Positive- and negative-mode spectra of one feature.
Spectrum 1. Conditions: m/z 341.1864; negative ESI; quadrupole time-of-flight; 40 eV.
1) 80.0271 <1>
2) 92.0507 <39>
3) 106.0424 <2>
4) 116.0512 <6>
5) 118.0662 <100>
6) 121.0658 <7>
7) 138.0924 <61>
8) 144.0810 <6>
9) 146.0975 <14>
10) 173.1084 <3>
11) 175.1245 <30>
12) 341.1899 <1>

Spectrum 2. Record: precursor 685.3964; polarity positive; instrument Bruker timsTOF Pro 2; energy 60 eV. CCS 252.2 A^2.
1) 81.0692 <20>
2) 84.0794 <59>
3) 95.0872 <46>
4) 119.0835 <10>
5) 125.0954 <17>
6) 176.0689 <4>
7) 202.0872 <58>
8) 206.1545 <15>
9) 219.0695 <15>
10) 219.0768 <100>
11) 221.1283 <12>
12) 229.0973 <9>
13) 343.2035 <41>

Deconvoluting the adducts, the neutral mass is 342.1937 from 341.1864 as [M-H]-, 342.1946 from 685.3964 as [2M+H]+.
Formula	C20H26N2O3
Fragments	from the [2M+H]+ precursor, 343.2035 C20H27N2O3+; 219.0768 C11H11N2O3+; 202.0872 C12H12NO2+; 95.0872 C7H11+; 84.0794 C5H10N+
Smiles	O=C(O)c1cccc(NC2CCN(C(=O)C(C3CC3)C3CC3)CC2)c1
